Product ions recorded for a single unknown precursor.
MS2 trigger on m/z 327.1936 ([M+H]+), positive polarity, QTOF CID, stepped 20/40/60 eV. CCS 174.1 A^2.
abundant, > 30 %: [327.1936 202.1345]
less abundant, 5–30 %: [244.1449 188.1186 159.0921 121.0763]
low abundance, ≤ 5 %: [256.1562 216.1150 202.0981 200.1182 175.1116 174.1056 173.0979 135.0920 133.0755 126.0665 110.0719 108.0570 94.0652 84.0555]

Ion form [M+H]+; neutral M computed as 327.1936 - 1.0073 = 326.1863.
Accurate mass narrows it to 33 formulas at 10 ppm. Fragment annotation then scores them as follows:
C14H23FN6O2 -1.0 ppm, 82%
C9H24ClFN10 +1.6 ppm, 69%
C17H22N6O +2.5 ppm, 85%
C15H27N4O2P -2.6 ppm, 72%
Record: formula C17H22N6O; mass accuracy +2.5 ppm; RDBE 10; chosen by fragment support.
Proposed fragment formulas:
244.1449 C14H18N3O+, loss of C3H5N3
216.1150 C12H14N3O+, loss of C5H9N3
202.1345 C12H16N3+, loss of C5H7N3O
188.1186 C11H14N3+, loss of C6H9N3O
159.0921 C10H11N2+, loss of C7H12N4O
121.0763 C7H9N2+, loss of C10H14N4O
108.0570 C5H6N3+, loss of C12H17N3O
Parts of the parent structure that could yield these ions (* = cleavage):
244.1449 *C1CN(c2nc(C3CC3)nc3c2CCC3)CCO1
216.1150 *OCCN(*)c1nc(C2CC2)nc2c1CCC2
159.0921 *c1nc(C2CC2)nc2c1CCC2
121.0763 *c1nc(*)c2c(n1)CCC2
The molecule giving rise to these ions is c1(C2CN(c3nc(C4CC4)nc4c3CCC4)CCO2)nncn1C (C17H22N6O).
The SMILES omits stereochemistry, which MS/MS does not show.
